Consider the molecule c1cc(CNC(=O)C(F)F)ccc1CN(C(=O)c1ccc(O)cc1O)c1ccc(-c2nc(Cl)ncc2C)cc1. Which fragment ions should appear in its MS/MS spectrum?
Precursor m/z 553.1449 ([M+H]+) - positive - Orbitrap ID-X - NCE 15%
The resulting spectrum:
++, 5 to 30%: 553.1435 [C28H24ClF2N4O4+]
+++, over 30%: 137.0234 [C7H5O3+] / 198.0726 [C10H10F2NO+] / 417.1288 [C21H20ClF2N4O+]
